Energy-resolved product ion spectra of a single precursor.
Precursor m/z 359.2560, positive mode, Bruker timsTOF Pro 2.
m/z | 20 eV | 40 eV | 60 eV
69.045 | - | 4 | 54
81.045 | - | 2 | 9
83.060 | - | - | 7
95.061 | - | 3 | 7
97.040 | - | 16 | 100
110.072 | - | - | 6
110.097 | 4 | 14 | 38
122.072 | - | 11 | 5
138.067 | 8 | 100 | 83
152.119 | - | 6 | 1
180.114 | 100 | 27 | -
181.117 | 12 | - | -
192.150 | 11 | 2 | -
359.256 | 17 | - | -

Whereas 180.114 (C9H14N3O+) is the most intense fragment under gentle conditions, 97.040 (C4H5N2O+) prevails under harsh ones.
{"adduct": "[M+H]+", "fragments": "192.150 C11H18N3+; 180.114 C9H14N3O+; 138.067 C6H8N3O+; 122.072 C6H8N3+; 110.097 C7H12N+; 97.040 C4H5N2O+; 69.045 C3H5N2+", "formula": "C19H30N6O", "smiles": "CC(C)Oc1nccnc1N(C)CC1CCCN(C)C1c1cncn1C"}
